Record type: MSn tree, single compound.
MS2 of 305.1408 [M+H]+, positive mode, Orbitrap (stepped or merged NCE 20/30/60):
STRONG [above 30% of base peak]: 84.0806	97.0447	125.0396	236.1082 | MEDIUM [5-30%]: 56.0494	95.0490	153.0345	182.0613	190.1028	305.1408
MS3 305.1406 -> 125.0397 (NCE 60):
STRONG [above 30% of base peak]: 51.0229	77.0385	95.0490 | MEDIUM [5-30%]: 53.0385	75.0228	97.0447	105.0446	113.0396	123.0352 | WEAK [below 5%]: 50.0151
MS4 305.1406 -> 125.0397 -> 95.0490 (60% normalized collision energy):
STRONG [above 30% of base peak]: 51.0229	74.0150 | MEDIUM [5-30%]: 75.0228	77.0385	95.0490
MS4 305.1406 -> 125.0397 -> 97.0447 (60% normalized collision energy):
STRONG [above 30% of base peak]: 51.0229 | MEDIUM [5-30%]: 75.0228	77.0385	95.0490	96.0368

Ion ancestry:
C15H18FN4O2+ -(C8H12N4O)-> C7H6FO+ -(CO)-> C6H6F+
formula: C15H17FN4O2
smiles: c1ccc(C(C(=O)O)N2CCCC(n3cncn3)C2)c(F)c1
